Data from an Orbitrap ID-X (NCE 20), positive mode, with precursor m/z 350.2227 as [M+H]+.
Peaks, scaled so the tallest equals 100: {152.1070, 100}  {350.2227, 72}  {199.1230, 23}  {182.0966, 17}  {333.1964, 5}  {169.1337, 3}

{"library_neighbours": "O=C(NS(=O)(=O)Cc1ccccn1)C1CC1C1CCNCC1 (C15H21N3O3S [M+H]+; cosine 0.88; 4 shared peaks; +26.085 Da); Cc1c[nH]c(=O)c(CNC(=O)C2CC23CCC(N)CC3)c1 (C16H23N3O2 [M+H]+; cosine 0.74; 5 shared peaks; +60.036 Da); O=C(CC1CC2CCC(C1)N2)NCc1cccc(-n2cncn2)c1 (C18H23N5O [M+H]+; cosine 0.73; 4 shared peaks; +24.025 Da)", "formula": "C22H27N3O", "fragments": "333.1964 C22H25N2O+, 199.1230 C13H15N2+, 182.0966 C13H12N+, 169.1337 C9H17N2O+, 152.1070 C9H14NO+", "smiles": "CC(NC(=O)CC1CC2CCC(C1)N2)c1ccc(-c2ccncc2)cc1"}
